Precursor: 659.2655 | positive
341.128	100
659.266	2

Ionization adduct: [2M+Na]+. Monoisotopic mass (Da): 318.1380. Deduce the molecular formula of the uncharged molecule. C17H19FN2O3. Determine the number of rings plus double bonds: 9. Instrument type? Bruker timsTOF Pro 2. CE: 20/40/60 eV combined. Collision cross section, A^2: 244.0.
